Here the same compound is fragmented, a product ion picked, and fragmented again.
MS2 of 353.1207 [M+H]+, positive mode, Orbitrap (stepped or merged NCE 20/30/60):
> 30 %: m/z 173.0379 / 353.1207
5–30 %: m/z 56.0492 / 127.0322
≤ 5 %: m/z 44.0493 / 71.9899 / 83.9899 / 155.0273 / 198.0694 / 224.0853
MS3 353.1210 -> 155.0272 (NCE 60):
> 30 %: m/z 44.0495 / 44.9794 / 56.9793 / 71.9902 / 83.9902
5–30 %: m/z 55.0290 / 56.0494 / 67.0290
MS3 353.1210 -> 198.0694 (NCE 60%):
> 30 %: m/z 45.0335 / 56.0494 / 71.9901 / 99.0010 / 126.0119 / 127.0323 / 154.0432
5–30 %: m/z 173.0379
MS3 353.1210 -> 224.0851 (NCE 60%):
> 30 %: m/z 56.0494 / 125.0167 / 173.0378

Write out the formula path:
C14H21N6OS2+ -(C8H14N4S)-> C6H7N2OS+
C14H21N6OS2+ -(C6H9N3S)-> C8H12N3OS+
C14H21N6OS2+ -(C4H7N3S)-> C10H14N3OS+
{"formula": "C14H20N6OS2", "smiles": "CCNc1nc(C(=O)N2CCN(c3nc(CC)ns3)CC2)cs1"}
